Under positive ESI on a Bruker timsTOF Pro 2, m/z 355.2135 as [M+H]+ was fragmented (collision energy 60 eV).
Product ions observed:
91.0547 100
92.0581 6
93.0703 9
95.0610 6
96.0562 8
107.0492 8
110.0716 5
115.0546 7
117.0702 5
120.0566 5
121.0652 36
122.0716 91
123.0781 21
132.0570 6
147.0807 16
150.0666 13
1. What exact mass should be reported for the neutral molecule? 354.2056
2. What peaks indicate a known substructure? 91.0547 = benzyl/tropylium
3. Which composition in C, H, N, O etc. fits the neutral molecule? C20H26N4O2
4. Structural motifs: amide, methoxy, benzene ring, piperidine
5. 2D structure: COc1ccccc1C1CCC(C)CN1C(=O)C1CCc2nncn2C1
